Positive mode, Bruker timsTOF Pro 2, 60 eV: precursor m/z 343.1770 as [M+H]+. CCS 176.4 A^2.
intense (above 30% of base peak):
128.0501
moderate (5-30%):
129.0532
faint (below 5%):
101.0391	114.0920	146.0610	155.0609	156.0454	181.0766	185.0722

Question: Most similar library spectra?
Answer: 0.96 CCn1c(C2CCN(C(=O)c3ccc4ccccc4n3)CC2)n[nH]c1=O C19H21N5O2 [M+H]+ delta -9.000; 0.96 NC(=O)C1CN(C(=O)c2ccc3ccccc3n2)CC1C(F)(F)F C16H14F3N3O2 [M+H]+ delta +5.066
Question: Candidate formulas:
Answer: C17H30Cl2F2 (+1.3 ppm), C18H22N4O3 (+1.6 ppm), C18H30O2S2 (+2.9 ppm), C11H19FN10O2 (+6.1 ppm), C16H32Cl2O3 (-9.1 ppm); 49 CHNOPSFCl formulas within 10 ppm
Question: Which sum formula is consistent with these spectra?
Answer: C18H22N4O3
Question: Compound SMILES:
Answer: C1CN(CCNC(=O)CNC(=O)c2nccc3ccccc23)CCO1
